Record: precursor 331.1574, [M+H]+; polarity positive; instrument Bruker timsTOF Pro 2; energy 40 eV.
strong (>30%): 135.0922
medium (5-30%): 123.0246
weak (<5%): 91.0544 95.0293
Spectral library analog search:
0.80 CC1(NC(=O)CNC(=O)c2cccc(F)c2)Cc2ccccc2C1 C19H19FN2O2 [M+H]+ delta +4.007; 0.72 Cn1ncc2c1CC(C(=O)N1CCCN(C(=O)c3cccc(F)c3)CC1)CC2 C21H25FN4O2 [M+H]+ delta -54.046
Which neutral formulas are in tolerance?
C17H19FN4O2 (+2.8 ppm), C11H24ClFN4O4 (+9.4 ppm), C10H24FN4O5P (+10.0 ppm); 50 CHNOPSFCl formulas within 10 ppm
Elemental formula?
C17H19FN4O2
Q: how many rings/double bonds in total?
10
functional_groups:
amide, benzene ring, pyrazole, aryl fluoride
Q: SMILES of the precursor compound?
O=C(CNC(=O)c1ccc(F)cc1)NCc1cc2n(n1)CCCC2
Structure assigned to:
2-[(4-fluorophenyl)formamido]-N-({4H,5H,6H,7H-pyrazolo[1,5-a]pyridin-2-yl}methyl)acetamide
